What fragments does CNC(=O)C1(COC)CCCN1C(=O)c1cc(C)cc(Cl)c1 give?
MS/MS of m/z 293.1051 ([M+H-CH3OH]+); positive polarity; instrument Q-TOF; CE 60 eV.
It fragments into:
89.039|35; 90.047|10; 99.000|16; 125.016|100; 139.032|2; 153.011|17
Collision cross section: 168.0
